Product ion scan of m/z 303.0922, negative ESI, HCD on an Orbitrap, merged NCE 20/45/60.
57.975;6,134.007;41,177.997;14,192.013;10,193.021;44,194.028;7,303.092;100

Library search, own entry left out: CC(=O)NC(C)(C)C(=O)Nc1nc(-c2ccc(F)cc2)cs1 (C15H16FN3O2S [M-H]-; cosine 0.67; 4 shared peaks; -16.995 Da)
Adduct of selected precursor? [M-H]-
Formula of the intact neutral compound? C14H16N4O2S
Deduce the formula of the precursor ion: C14H15N4O2S-
Deduced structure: COC(=O)c1cc2cc(CNCCn3ccnc3)sc2[nH]1
